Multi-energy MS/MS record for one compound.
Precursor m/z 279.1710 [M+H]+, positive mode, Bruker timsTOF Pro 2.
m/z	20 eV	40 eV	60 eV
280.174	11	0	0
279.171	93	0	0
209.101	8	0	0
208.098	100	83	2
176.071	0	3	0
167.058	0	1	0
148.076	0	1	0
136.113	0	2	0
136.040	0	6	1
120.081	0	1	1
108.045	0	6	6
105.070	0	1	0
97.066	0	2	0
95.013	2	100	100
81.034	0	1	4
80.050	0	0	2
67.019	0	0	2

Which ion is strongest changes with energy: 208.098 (C11H14NO3+) at the low end, 95.013 (C5H3O2+) at the high end.
1. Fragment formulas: 208.098 C11H14NO3+; 95.013 C5H3O2+
2. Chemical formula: C15H22N2O3
3. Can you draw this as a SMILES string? c1cc(C(=O)N2CC(OC)CC2CN2CCCC2)co1
